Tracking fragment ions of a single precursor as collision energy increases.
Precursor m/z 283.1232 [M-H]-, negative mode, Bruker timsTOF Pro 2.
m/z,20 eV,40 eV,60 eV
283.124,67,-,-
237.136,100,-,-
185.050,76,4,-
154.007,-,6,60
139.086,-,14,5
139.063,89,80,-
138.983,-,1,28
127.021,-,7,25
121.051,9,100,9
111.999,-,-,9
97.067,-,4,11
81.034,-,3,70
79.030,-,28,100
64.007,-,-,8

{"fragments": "237.136 C11H17N4O2-, 185.050 C6H9N4OS-, 154.007 C5H4N3OS-, 139.063 C5H7N4O-, 121.051 C5H5N4-, 81.034 C5H5O-", "formula": "C12H20N4O2S", "smiles": "CSc1nn(C)c(NC(=O)CC(C)(C)C)c1C(N)=O", "name": "5-(3,3-dimethylbutanamido)-1-methyl-3-(methylsulfanyl)-1H-pyrazole-4-carboxamide"}
